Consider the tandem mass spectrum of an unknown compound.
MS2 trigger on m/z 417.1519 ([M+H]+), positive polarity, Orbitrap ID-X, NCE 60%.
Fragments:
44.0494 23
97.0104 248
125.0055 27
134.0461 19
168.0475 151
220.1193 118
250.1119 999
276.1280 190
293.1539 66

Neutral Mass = 416.1453
Precursor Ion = C19H25N6OS2+
Fragments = 293.1539 C13H21N6S+; 276.1280 C13H18N5S+; 250.1119 C11H16N5S+; 168.0475 C8H10NOS+; 97.0104 C5H5S+
Formula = C19H24N6OS2
Rdbe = 11
Groups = amide, aniline nitrogen, thioether, piperidine, thiophene, pyrazole, pyrimidine
Smiles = CSc1nc(N2CCCCC2)c2cnn(CCNC(=O)Cc3cccs3)c2n1
